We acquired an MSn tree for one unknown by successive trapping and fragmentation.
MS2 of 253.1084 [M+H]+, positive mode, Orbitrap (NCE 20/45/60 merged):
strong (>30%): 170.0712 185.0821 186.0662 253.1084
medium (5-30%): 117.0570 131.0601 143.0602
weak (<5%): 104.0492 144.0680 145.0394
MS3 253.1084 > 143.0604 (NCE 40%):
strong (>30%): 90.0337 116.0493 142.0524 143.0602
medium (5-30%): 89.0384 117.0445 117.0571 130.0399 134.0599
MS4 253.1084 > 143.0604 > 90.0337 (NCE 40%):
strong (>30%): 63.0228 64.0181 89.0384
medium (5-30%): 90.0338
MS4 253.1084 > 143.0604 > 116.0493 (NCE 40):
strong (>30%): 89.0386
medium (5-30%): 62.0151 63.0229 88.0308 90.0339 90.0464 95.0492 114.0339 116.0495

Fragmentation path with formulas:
C14H13N4O+ -(C5H6N2O)-> C9H7N2+ -(C3H3N)-> C6H4N+
C14H13N4O+ -(C5H6N2O)-> C9H7N2+ -(CHN)-> C8H6N+
FORMULA	C14H12N4O
SMILES	c1cc(-c2noc(C3CC3)n2)cc(-n2ccnc2)c1
